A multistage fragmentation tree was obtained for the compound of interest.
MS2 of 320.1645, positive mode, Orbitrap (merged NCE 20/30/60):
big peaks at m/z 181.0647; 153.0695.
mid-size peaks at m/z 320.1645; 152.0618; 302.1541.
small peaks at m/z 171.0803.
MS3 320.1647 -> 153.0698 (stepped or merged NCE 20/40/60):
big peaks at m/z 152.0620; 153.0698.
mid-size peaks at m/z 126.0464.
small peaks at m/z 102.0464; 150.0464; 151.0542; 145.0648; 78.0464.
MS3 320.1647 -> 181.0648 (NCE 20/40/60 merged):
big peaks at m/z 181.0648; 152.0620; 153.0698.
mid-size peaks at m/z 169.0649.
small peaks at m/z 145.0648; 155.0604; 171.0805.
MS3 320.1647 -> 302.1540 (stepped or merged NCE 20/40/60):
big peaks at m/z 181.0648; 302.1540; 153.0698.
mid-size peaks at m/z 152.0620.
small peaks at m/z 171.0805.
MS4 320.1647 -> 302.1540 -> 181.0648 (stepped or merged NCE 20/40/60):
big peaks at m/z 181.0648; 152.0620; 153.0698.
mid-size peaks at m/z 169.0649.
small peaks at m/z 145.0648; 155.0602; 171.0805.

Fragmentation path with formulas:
C21H22NO2+ -(C9H13NO2)-> C12H9+
C21H22NO2+ -(C8H13NO)-> C13H9O+
C21H22NO2+ -(H2O)-> C21H20NO+ -(C8H11N)-> C13H9O+
What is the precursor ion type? [M+H]+
What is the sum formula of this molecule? C21H21NO2
Report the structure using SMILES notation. O=C(c1ccc(-c2ccccc2)cc1)N1CC2CC3CC2C1C3O
